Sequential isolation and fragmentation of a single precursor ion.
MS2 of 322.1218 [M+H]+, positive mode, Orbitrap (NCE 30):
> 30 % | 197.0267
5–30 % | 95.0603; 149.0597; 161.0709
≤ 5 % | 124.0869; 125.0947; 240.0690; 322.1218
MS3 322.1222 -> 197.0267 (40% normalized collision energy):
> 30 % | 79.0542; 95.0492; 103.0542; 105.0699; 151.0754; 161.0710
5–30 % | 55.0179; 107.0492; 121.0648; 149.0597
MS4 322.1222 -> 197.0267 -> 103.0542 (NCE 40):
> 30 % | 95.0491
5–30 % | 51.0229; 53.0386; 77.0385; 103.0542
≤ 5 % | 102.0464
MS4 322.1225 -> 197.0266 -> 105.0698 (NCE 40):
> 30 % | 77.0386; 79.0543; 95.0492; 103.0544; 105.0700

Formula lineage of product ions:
C15H20N3O3S+ -(C6H11N3)-> C9H9O3S+ -(CH2O3S)-> C8H7+
C15H20N3O3S+ -(C6H11N3)-> C9H9O3S+ -(CO3S)-> C8H9+
- Write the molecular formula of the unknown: C15H19N3O3S
- Structure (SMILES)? CC1Cc2cc(S(=O)(=O)N(C)Cc3cnn(C)c3)ccc2O1
